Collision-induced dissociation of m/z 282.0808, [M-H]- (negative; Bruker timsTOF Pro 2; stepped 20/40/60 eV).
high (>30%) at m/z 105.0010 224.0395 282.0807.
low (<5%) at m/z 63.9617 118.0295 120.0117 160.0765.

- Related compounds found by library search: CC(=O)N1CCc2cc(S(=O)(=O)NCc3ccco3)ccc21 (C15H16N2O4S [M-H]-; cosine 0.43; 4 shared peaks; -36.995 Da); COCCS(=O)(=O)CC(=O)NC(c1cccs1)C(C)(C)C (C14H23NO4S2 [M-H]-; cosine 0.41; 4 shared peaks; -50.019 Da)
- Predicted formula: C13H17NO4S
- Loss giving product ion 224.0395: C3H6O
- What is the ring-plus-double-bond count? 6
- Predicted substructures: alcohol; sulfonamide; benzene ring
- What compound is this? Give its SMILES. c1ccc2c(c1)C(NS(=O)(=O)C1CC1)C(CO)CO2
- Identify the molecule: rac-N-[(3R,4R)-3-(hydroxymethyl)-3,4-dihydro-2H-1-benzopyran-4-yl]cyclopropanesulfonamide
